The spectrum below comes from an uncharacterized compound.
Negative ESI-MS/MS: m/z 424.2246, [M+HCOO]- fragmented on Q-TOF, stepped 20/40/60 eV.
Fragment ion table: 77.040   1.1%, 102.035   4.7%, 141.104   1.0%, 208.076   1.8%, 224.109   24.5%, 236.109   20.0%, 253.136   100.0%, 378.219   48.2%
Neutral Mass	379.2260
Precursor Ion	C24H30N3O4-
Neutral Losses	CH2O2 (formic acid from the adduct) to 378.219
Formula	C23H29N3O2
Smiles	O=C(CCNC(=O)NC1CCCCC1)NC(c1ccccc1)c1ccccc1
